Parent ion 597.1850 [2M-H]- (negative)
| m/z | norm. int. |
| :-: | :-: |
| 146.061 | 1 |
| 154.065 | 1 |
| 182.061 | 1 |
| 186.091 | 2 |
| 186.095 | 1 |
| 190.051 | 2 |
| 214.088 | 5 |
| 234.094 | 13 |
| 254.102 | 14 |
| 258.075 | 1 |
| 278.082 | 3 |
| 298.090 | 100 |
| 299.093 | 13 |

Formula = C14H15F2NO4
Fragments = 234.094 C13H13FNO2-
Smiles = C(=O)(Nc1cc(COC)cc(C(=O)O)c1)C1(C)CC1(F)F
Instrument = Bruker timsTOF Pro 2
Collision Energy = 20/40/60 eV combined
Ccs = 246.6
